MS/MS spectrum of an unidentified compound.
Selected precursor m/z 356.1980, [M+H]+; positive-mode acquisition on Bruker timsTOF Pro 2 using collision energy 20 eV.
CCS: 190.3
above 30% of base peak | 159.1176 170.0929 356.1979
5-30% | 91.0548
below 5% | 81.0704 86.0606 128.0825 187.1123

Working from [M+H]+: M = 356.1980 - 1.0073 = 355.1907 Da.
Accurate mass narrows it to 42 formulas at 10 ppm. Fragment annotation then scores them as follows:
C17H26FN3O4 0.0 ppm, 100%
C13H25N9OS +1.3 ppm, 100%
C18H30NO4P -1.5 ppm, 100%
C20H25N3O3 +3.2 ppm, 100%
C15H26ClN7O +5.6 ppm, 100%
Fragment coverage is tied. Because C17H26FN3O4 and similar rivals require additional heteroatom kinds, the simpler C20H25N3O3 is chosen (+3.2 ppm; RDBE 10).
Identify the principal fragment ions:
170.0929 C7H12N3O2+, loss of C13H14O
159.1176 C12H15+, loss of C8H11N3O3
91.0548 C7H7+, loss of C13H19N3O3; benzyl/tropylium
86.0606 C4H8NO+, loss of C16H18N2O2
All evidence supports C20H25N3O3 with the connectivity Cc1nc(C2CN(C(=O)C3CCC(c4ccccc4)CC3)CCO2)no1.
